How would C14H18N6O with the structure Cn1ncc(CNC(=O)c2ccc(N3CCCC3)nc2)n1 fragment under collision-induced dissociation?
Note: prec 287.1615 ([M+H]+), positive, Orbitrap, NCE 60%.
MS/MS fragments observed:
"mz","abundance","Annotation"
"70.0649","46","C4H8N+"
"96.0554","32","C4H6N3+"
"109.0393","30",""
"120.0806","21",""
"133.0395","42","C7H5N2O+"
"147.0916","16","C9H11N2+"
"173.0710","15","C10H9N2O+"
"175.0866","100","C10H11N2O+"
